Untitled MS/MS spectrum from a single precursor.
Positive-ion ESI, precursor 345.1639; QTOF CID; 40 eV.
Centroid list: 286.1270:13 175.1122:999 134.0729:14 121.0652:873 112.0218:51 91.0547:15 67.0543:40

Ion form [M+H]+; neutral M computed as 345.1639 - 1.0073 = 344.1566.
Elemental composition C19H24N2O2S (+2.3 ppm, RDBE 9), picked from 64 formulas within 10 ppm.
What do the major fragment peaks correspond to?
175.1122 C12H15O+, loss of C7H10N2OS
121.0652 C8H9O+, loss of C11H16N2OS
112.0218 C5H6NS+, loss of C14H19NO2
67.0543 C5H7+, loss of C14H18N2O2S
Possible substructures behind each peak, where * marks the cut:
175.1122 *C1(c2ccc(OC)cc2)CCCC1
112.0218 *Cc1csc(C)n1
67.0543 *C1(*)CCCC1
Hence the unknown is COc1ccc(C2(C(=O)N(C)Cc3csc(C)n3)CCCC2)cc1, corresponding to C19H24N2O2S.
